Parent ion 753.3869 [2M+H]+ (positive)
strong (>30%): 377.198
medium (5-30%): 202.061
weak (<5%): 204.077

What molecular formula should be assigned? C22H24N4O2
Suggested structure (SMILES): Cc1ccc(C2CCN(C(=O)c3ccc(=O)n(-c4cnn(C)c4)c3)C2)c(C)c1
Instrument: Bruker timsTOF Pro 2
Which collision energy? stepped 20/40/60 eV
Collision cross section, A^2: 274.5
